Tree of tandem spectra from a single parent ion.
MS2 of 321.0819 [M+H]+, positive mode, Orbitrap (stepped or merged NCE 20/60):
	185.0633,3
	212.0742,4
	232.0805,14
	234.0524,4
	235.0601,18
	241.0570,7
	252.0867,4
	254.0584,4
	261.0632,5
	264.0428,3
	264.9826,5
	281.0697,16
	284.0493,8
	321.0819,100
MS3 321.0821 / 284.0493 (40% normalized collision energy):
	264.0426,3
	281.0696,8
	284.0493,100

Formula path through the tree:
C14H11F6N2+, minus FH4N gives C14H7F5N+
FORMULA: C14H10F6N2
CLASS: Benzene and substituted derivatives / Biphenyls and derivatives
SMILES: Nc1ccc(-c2ccc(N)cc2C(F)(F)F)c(C(F)(F)F)c1
